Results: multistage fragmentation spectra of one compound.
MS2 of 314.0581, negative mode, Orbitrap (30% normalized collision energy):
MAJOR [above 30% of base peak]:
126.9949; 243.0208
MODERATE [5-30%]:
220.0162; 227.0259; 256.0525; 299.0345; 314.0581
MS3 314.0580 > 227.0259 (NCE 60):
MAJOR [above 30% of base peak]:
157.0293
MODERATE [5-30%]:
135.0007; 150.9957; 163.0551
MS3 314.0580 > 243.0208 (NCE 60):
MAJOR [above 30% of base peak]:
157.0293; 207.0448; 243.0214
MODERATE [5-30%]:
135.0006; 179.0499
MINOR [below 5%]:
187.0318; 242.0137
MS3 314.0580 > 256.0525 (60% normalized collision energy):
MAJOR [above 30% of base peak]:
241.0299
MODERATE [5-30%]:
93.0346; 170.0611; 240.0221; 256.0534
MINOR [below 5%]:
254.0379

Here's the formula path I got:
C17H13ClNO3- -(C3H5NO2)-> C14H8ClO-
C17H13ClNO3- -(C3H5NO)-> C14H8ClO2-
C17H13ClNO3- -(C2H2O2)-> C15H11ClNO-
The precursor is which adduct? [M-H]-. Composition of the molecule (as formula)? C17H14ClNO3. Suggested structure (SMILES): CN1CC(O)=C(c2ccccc2Oc2ccc(Cl)cc2)C1=O.
